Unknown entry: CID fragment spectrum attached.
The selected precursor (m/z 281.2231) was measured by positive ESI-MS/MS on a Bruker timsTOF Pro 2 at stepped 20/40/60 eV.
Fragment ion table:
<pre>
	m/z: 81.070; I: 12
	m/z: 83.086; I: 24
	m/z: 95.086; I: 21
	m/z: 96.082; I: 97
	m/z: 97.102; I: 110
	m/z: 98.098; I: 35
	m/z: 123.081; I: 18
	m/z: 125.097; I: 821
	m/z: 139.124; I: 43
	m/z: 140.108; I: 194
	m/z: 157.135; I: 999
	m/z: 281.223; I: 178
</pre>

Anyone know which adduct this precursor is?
[M+H]+
Anyone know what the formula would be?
C16H28N2O2
Any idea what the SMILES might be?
CC1(C)C(C(=O)N2CCCC(CC(N)=O)CC2)C1(C)C
Name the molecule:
2-[1-(2,2,3,3-tetramethylcyclopropanecarbonyl)azepan-4-yl]acetamide
